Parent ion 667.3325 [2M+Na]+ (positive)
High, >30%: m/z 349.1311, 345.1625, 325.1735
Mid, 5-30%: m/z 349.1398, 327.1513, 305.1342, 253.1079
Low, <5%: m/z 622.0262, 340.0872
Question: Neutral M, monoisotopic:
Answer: 322.1715
Question: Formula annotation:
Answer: C17H26N2O2S
Question: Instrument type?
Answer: Bruker timsTOF Pro 2
Question: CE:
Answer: 20/40/60 eV combined
Question: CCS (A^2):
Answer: 250.6
